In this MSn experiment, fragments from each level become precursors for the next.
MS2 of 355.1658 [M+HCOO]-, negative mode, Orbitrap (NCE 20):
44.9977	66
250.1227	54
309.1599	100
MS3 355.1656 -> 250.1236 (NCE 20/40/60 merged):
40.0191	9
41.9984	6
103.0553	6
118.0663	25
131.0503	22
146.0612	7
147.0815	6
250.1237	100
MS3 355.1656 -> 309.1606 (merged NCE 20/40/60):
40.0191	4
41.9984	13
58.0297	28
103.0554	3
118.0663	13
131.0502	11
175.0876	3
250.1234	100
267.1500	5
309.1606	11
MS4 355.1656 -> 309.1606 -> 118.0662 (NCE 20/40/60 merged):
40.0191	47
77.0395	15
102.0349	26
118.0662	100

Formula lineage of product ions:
C20H23N2O4- -(C3H7NO3)-> C17H16NO-
C20H23N2O4- -(CH2O2)-> C19H21N2O2- -(C11H13NO2)-> C8H8N-
{"formula": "C19H22N2O2", "smiles": "c1cccc(CC(NC(C)=O)C(=O)NC(C)c2ccccc2)c1"}
